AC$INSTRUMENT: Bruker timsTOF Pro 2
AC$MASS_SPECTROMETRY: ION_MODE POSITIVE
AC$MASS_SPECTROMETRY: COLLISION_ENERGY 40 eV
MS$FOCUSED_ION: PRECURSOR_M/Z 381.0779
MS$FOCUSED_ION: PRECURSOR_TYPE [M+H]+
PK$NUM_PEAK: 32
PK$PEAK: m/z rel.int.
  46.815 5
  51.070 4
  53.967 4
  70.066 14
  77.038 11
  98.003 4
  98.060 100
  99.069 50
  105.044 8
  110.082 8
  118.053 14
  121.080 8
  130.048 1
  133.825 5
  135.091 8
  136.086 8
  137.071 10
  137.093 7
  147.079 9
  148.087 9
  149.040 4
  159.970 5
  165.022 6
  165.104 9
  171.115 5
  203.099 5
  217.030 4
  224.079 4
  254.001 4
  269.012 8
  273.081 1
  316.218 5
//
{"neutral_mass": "380.0710", "precursor_ion": "C16H18ClN4O3S+", "fragments": "137.071 C7H9N2O+; 118.053 C7H6N2+; 98.060 C5H8NO+; 77.038 C6H5+; 70.066 C4H8N+", "diagnostic_ions": "77.038 = phenyl", "formula": "C16H17ClN4O3S", "rdbe": "10", "groups": "nitrile; sulfonamide; benzene ring; pyrazole; aryl chloride", "smiles": "O=S(=O)(NC1CCCOC1c1cnn(C)c1)c1ccc(Cl)cc1C#N"}
